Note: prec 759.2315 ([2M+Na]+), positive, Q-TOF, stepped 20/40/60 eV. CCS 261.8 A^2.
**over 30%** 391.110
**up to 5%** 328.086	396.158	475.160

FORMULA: C15H15F3N6O2
